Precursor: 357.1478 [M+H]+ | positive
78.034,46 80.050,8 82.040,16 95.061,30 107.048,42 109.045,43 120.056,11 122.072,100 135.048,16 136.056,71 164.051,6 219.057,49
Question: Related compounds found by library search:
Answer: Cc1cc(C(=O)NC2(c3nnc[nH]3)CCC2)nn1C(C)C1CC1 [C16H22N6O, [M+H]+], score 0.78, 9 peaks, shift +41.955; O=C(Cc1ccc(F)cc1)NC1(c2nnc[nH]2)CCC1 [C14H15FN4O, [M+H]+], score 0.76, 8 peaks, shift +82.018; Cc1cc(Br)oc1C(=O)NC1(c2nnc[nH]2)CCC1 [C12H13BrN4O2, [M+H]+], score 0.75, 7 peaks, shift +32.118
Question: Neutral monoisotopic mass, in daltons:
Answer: 356.1397
Question: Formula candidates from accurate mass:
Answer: C11H22ClF5N4O (+0.8 ppm), C17H17FN6O2 (+2.3 ppm), C9H21F5N6OS (-3.5 ppm), C25H18F2 (+8.0 ppm); 80 CHNOPSFCl formulas within 10 ppm
Question: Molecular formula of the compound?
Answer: C17H17FN6O2
Question: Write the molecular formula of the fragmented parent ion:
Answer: C17H18FN6O2+
Question: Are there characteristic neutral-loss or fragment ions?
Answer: 109.045 = fluorobenzyl
Question: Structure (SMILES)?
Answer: Oc1cn(-c2ccc(F)cc2C)nc1C(=O)NC1(c2nnc[nH]2)CCC1
Question: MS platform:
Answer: Bruker timsTOF Pro 2
Question: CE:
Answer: 60 eV
Question: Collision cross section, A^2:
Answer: 190.4
